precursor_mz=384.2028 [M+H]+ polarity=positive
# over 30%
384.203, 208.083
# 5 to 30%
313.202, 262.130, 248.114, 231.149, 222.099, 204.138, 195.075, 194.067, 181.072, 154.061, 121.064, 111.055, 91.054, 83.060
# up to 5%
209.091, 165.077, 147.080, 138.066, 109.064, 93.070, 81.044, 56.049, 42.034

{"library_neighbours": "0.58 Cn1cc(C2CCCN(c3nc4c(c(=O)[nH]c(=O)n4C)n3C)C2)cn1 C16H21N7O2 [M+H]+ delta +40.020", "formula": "C20H25N5O3", "diagnostic_ions": "91.054 = benzyl/tropylium", "smiles": "COc1ccccc1CC1CCN(c2nc3c(c(=O)[nH]c(=O)n3C)n2C)CC1", "name": "8-{4-[(2-methoxyphenyl)methyl]piperidin-1-yl}-3,7-dimethyl-2,3,6,7-tetrahydro-1H-purine-2,6-dione", "instrument": "Orbitrap ID-X", "collision_energy": "NCE 20/45/60 merged"}
